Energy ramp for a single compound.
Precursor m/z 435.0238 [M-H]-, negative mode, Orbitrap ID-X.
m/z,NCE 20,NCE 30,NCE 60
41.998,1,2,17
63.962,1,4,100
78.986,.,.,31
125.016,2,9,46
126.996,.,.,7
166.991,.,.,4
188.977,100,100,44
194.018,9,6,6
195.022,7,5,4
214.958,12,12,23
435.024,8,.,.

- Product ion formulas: 214.958 C8H4ClO3S-, 78.986 CH3O2S-, 63.962 O2S-, 41.998 CNO-
- Which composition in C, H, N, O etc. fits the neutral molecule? C19H17ClN2O4S2
- Proposed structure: CCOc1ccc(-c2csc(NC(=O)CS(=O)(=O)c3ccc(Cl)cc3)n2)cc1
